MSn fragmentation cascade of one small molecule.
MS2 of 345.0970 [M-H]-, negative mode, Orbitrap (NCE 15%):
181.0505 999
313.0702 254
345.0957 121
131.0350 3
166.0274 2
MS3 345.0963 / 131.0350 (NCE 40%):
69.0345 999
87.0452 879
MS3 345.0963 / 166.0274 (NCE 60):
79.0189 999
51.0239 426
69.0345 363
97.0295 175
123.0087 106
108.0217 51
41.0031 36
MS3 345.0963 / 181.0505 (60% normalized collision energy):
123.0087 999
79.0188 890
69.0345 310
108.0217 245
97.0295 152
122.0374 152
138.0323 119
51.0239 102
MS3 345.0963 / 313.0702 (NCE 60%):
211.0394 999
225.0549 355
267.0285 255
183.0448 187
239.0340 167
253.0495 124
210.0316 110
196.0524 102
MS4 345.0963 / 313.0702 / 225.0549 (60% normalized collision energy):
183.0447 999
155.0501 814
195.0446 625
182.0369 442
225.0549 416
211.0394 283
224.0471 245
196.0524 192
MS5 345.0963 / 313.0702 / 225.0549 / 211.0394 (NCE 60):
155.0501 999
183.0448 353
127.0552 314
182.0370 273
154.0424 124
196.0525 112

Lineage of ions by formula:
C18H17O7-, minus C10H11O3 gives C8H6O4-
C18H17O7-, minus C9H8O3 gives C9H9O4-
C18H17O7-, minus CH4O gives C17H13O6-, minus C3H4O3 gives C14H9O3-, minus CH2 gives C13H7O3-
formula: C18H18O7
smiles: COC(=O)c1cc(O)cc(OC)c1C(=O)c1c(O)cc(C)cc1OC
name: Monomethylsulochrin
